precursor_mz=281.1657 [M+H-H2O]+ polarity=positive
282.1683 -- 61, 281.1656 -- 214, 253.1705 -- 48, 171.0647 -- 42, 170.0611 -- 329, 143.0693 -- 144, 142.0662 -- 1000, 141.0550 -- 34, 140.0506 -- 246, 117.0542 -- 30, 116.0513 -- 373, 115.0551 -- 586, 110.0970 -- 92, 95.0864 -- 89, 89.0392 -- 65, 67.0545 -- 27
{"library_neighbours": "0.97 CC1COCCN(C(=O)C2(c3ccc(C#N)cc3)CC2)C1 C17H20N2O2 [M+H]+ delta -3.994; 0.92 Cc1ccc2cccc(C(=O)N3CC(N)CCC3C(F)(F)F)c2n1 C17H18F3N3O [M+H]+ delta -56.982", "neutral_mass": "298.1681", "candidate_formulas": "C16H27O3P (-2.7 ppm), C18H22N2O2 (+2.9 ppm), C11H19FN8O (+8.1 ppm); 23 CHNOPSFCl formulas within 10 ppm", "formula": "C18H22N2O2", "groups": "amide, alcohol, nitrile, benzene ring", "smiles": "C1CCC(C)(O)CCN1C(=O)C1(c2ccc(C#N)cc2)CC1", "name": "4-[1-(4-hydroxy-4-methylazepane-1-carbonyl)cyclopropyl]benzonitrile", "instrument": "Bruker timsTOF Pro 2", "collision_energy": "stepped 20/40/60 eV", "ccs": "169.0"}
